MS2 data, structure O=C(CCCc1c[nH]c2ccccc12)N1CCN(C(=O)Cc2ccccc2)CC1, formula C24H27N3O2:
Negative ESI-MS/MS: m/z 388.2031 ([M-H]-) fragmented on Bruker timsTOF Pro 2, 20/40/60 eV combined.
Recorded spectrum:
strong (>30%): 270.1620 [C16H20N3O-] 388.2038 [C24H26N3O2-]
medium (5-30%): 116.0510 [C8H6N-] 117.0351 [C8H5O-] 201.1033 [C12H13N2O-]
weak (<5%): 130.0662 [C9H8N-] 142.0662 [C10H8N-] 184.0765 [C12H10NO-]
CCS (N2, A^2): 190.2
